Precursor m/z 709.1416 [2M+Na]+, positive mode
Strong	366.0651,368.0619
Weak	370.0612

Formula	C14H18ClN3O3S
Instrument	Bruker timsTOF Pro 2
Collision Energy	20/40/60 eV combined
Ccs	267.6
